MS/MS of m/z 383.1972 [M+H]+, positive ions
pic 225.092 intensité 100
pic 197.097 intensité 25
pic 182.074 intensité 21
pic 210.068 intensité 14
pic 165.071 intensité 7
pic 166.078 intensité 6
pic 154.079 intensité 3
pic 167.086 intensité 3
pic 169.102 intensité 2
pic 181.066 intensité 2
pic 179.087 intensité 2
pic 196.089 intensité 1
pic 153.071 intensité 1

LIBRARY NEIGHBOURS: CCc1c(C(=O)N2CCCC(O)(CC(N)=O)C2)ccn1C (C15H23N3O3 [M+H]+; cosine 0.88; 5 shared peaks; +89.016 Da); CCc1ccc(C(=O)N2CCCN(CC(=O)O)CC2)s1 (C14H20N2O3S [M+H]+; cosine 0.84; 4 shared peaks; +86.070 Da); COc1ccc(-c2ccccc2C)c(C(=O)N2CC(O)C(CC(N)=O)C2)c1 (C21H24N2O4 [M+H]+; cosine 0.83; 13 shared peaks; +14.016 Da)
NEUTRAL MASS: 382.1893
FORMULA: C22H26N2O4
FRAGMENTS: 225.092 C15H13O2+; 197.097 C14H13O+; 182.074 C13H10O+
SMILES: CNC(=O)CC1CN(C(=O)c2cc(OC)ccc2-c2ccccc2C)CC1O
INSTRUMENT: Bruker timsTOF Pro 2
COLLISION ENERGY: 40 eV
CCS: 188.8
